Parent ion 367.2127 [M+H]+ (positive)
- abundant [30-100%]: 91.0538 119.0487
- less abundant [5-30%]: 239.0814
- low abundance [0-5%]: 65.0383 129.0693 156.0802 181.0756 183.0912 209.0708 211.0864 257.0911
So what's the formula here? C21H26N4O2. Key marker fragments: 91.0538 = benzyl/tropylium. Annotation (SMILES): CCNC(=O)c1ccc(NCc2cccc(C(=O)N3CCCCC3)c2)nc1. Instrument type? Orbitrap ID-X. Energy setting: NCE 60%.
